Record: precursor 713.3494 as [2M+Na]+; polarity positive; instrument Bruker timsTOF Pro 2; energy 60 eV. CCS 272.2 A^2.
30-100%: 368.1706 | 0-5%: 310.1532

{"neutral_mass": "345.1801", "formula": "C17H23N5O3", "rdbe": "9", "groups": "amide, pyrrolidine", "smiles": "Cc1c(C(=O)N2CC3COCC3(c3nnc(N)o3)C2)ccn1C(C)C"}
